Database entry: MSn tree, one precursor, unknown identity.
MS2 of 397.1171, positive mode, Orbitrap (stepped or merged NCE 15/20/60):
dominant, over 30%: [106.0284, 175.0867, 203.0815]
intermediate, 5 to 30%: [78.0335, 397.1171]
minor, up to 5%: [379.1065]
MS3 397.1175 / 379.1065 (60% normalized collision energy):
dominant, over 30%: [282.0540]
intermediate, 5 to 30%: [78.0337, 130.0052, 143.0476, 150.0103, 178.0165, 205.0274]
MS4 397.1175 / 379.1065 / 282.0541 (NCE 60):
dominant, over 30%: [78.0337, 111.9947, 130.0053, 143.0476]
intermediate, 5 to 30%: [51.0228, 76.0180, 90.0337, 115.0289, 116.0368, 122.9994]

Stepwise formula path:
C19H18ClN6O2+, minus H2O gives C19H16ClN6O+, minus C5H7NO gives C14H9ClN5+
1. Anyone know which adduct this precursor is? [M+H]+
2. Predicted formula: C19H17ClN6O2
3. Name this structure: N-[1-(3-chloropyridin-2-yl)-1H-pyrazol-3-yl]-1-(pyridine-4-carbonyl)pyrrolidine-2-carboxamide
4. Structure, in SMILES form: O=C(Nc1ccn(-c2ncccc2Cl)n1)C1CCCN1C(=O)c1ccncc1
